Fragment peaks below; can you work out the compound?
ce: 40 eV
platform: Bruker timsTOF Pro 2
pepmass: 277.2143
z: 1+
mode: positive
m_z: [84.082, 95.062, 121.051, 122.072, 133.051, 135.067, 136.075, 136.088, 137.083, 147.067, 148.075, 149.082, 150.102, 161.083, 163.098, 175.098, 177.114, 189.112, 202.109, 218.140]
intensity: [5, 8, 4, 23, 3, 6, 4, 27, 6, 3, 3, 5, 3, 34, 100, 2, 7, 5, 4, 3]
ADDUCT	[M+H]+
FORMULA	C14H24N6
SMILES	CN1CCN(c2nccnc2N2CCN(C)CC2)CC1
